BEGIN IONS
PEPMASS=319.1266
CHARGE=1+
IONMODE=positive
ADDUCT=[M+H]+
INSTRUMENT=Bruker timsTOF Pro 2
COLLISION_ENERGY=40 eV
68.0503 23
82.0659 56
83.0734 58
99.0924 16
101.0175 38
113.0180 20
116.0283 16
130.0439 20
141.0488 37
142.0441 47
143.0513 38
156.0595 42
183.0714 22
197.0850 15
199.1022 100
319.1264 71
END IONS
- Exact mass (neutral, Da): 318.1184
- Write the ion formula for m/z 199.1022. C8H15N4S+
- The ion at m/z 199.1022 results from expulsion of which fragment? C4H8O2S
- Which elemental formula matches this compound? C12H22N4O2S2
- RDBE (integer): 4
- Candidate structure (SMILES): Cc1nsc(N2CCCN(S(=O)(=O)CC(C)C)CC2)n1
